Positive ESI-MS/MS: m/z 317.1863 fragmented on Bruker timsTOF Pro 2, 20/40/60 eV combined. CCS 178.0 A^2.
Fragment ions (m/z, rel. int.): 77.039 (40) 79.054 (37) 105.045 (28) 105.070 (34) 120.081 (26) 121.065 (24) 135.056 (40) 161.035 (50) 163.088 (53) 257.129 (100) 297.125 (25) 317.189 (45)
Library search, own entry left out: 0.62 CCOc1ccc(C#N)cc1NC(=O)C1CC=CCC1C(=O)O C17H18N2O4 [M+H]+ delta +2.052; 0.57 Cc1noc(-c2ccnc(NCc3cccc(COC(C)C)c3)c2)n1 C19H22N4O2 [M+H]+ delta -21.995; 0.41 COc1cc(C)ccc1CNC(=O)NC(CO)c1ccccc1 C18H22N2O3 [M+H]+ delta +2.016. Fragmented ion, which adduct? [M+H]+. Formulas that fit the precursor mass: C9H26FN6O3P (+0.7 ppm), C18H24N2O3 (+1.0 ppm), C15H25FN2O4 (-2.6 ppm), C12H26F2N2O5 (-6.2 ppm), C14H20N8O (+9.5 ppm); 24 CHNOPSFCl formulas within 10 ppm. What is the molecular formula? C18H24N2O3. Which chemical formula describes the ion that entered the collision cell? C18H25N2O3+. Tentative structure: Cc1noc(C)c1CC(=O)NCc1cccc(COC(C)C)c1.
